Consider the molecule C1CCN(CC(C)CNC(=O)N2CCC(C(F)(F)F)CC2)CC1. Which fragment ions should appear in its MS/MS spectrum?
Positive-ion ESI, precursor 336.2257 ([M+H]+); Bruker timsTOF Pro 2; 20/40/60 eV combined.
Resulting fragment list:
336.226 (100) (C16H29F3N3O+)
251.137 (32) (C11H18F3N2O+)
183.150 (81) (C10H19N2O+)
180.064 (56) (C7H9F3NO+)
138.054 (6) (C5H7F3N+)
137.058 (3) (C6H8F3+)
118.047 (10) (C5H6F2N+)
117.052 (10) (C6H7F2+)
98.097 (4) (C6H12N+)
97.045 (9)
CCS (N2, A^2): 177.7
